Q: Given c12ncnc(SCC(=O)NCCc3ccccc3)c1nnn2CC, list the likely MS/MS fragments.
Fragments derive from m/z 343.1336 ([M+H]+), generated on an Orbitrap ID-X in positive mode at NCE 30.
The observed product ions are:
138.012 (0.061)
138.996 (0.027)
166.007 (0.252)
194.049 (0.057) "C7H8N5S+"
196.065 (0.051) "C7H10N5S+"
222.044 (1.000) "C8H8N5OS+"
223.110 (0.037)
